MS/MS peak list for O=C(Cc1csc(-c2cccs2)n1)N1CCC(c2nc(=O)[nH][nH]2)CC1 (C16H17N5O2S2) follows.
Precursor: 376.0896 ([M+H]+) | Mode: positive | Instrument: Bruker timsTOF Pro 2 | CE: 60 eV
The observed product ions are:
179.994: 999 [C8H6NS2+]
70.995: 459
169.109: 426 [C7H13N4O+]
167.093: 363 [C7H11N4O+]
110.006: 309 [C5H4NS+]
152.083: 209 [C7H10N3O+]
126.066: 142 [C5H8N3O+]
82.065: 141 [C5H8N+]
152.983: 131
181.990: 115
207.989: 103 [C9H6NOS2+]
98.035: 65 [C3H4N3O+]
140.082: 54 [C6H10N3O+]
109.076: 48
124.051: 48 [C5H6N3O+]
150.067: 38 [C7H8N3O+]
